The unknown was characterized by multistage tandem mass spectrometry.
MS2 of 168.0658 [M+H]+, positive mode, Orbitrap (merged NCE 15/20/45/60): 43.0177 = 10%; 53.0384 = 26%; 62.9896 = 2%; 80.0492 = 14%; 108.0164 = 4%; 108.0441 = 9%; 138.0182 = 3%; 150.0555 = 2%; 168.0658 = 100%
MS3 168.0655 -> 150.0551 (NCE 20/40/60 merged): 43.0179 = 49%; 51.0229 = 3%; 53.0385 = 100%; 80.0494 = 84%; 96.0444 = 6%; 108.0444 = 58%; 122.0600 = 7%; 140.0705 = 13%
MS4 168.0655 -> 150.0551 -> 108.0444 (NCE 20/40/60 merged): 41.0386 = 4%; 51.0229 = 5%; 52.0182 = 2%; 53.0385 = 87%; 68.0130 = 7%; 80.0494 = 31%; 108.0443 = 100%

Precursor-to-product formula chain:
C8H10NO3+ -(H2O)-> C8H8NO2+ -(C2H2O)-> C6H6NO+
Top-ranked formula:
C8H9NO3
What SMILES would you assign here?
o1c(C2CC2)nc(C(=O)O)c1C
